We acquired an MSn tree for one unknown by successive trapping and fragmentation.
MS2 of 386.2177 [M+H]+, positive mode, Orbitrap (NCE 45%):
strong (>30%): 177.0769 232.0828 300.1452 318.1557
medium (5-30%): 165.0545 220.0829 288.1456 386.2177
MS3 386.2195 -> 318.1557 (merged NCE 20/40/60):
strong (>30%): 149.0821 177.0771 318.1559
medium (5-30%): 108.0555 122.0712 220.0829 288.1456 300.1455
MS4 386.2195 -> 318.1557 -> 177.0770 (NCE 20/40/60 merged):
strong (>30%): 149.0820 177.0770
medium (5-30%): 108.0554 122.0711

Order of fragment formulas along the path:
C20H28N5O3+ -(C5H8)-> C15H20N5O3+
formula: C20H27N5O3
smiles: Cc1cn2c3c(=O)n(CC(=O)C(C)(C)C)c(=O)n(C)c3nc2n1C1CCCC1
